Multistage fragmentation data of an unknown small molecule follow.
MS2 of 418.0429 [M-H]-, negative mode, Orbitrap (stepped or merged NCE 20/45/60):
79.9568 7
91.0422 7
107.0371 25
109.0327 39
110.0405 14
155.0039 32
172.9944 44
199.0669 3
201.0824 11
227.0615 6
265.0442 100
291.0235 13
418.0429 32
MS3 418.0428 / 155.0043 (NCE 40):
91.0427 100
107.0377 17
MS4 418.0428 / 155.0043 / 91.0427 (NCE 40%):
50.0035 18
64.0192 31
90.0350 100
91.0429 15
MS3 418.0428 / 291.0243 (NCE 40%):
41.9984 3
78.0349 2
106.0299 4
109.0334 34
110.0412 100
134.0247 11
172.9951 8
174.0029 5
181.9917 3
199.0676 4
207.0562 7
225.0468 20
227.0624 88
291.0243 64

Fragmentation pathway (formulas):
C19H14ClFN3O3S-, minus C6H6ClN gives C13H8FN2O3S-
formula	C19H15ClFN3O3S
smiles	O=C(Nc1ccc(Cl)cc1)Nc1ccc(S(=O)(=O)Nc2ccc(F)cc2)cc1
